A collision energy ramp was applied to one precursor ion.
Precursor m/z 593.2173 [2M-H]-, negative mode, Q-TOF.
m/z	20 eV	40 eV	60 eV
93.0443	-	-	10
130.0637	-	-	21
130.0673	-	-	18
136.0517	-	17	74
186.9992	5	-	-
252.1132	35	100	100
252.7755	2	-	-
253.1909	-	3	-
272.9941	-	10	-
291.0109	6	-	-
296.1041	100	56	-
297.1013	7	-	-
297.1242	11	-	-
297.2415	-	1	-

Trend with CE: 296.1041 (C16H14N3O3-) dominant early, 252.1132 (C15H14N3O-) dominant late.
1. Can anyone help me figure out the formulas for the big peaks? 296.1041 C16H14N3O3-, 252.1132 C15H14N3O-, 136.0517 C6H6N3O-, 130.0673 C9H8N-, 93.0443 C5H5N2-
2. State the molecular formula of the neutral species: C16H15N3O3
3. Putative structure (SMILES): Cc1cnc(C(=O)NC2CC(C(=O)O)c3ccccc32)cn1
